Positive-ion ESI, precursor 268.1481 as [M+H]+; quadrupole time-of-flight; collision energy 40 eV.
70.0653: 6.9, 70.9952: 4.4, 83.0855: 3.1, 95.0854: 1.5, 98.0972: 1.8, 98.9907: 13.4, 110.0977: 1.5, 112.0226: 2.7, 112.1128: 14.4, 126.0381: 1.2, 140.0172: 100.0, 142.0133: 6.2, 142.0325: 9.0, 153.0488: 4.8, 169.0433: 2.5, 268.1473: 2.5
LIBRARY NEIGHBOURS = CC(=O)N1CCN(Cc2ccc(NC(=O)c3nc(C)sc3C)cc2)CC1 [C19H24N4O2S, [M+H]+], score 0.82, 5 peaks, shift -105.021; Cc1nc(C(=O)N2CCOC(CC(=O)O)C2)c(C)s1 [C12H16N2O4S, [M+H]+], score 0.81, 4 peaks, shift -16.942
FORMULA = C13H21N3OS
DIAGNOSTIC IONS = 70.0653 = pyrrolinium (proline/pyrrolidine immonium)
GROUPS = amide, primary amine, pyrrolidine, thiazole
NAME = 1-[(3R,4S)-1-(2,5-dimethyl-1,3-thiazole-4-carbonyl)-3,4-dimethylpyrrolidin-3-yl]methanamine
SMILES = Cc1nc(C(=O)N2CC(C)C(C)(CN)C2)c(C)s1
